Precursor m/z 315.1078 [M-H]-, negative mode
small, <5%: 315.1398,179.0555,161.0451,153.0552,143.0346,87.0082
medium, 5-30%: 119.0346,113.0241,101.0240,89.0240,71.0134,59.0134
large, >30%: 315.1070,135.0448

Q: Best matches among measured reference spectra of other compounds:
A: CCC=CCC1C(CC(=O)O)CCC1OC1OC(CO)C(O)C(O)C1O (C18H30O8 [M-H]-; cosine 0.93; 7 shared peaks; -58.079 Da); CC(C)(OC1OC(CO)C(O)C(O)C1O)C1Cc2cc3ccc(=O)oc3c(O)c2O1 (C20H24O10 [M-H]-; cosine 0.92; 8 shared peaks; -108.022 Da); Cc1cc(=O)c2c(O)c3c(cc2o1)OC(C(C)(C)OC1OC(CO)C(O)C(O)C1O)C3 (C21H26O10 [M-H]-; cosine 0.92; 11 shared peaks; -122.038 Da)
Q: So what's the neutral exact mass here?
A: 316.1158
Q: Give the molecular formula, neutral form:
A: C14H20O8
Q: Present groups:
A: phenol, alcohol, glycoside, benzene ring
Q: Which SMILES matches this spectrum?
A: OCC1OC(OCCc2ccc(O)c(O)c2)C(O)C(O)C1O
Q: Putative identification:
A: dopaol beta-D-glucoside
Q: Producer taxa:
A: Sargentodoxa cuneata, Marchantia polymorpha, Aconitum napellus, Syringa reticulata and others
Q: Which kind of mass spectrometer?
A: Orbitrap ID-X
Q: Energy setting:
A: NCE 20
